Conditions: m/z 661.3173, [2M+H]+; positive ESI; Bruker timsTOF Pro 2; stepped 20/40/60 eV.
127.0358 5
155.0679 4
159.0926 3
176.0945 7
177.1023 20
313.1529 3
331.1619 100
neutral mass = 330.1544
formula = C19H20F2N2O
precursor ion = C38H41F4N4O2+
fragments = 331.1619 C19H21F2N2O+, 177.1023 C10H13N2O+, 176.0945 C10H12N2O+, 127.0358 C7H5F2+
smiles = CCC(Nc1ccc2c(c1)CCCC(=O)N2)c1cc(F)ccc1F
name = 7-{[1-(2,5-difluorophenyl)propyl]amino}-2,3,4,5-tetrahydro-1H-1-benzazepin-2-one
